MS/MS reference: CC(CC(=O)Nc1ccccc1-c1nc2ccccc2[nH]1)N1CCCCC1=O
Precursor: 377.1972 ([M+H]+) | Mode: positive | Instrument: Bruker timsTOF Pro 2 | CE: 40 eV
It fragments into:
69.035; 3.9 [C4H5O+] | 98.097; 12.0 [C6H12N+] | 100.076; 47.8 [C5H10NO+] | 126.092; 100.0 [C7H12NO+] | 168.103; 19.8 [C9H14NO2+] | 210.103; 14.5 [C13H12N3+]
CCS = 188.4
